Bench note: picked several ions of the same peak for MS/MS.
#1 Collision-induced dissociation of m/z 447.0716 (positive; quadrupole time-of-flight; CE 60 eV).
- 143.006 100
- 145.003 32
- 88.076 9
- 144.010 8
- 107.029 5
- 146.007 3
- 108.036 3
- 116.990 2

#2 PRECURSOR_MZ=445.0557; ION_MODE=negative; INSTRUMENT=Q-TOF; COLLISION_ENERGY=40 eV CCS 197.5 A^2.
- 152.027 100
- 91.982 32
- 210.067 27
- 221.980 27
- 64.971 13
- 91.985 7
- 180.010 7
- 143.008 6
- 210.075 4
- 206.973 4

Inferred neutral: 446.0643 from 447.0716 as [M+H]+, 446.0630 from 445.0557 as [M-H]-
formula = C19H21Cl2FN2O3S
fragments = from the [M-H]- precursor, 221.980 C7H6ClFNO2S-, 210.067 C11H13ClNO-, 152.027 C8H7ClN-, 91.982 CH2NO2S-, 64.971 HO2S-
smiles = O=S(=O)(Cc1ccc(F)c(Cl)c1)NCC(c1ccccc1Cl)N1CCOCC1
name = 1-(3-chloro-4-fluorophenyl)-N-[2-(2-chlorophenyl)-2-(morpholin-4-yl)ethyl]methanesulfonamide
